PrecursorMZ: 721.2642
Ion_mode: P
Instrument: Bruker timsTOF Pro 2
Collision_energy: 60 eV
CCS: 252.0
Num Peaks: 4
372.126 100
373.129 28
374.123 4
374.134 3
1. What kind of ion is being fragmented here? [2M+Na]+
2. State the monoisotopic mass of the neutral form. 349.1373
3. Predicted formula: C16H20FN5OS
4. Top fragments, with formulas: 372.126 C16H20FN5NaOS+
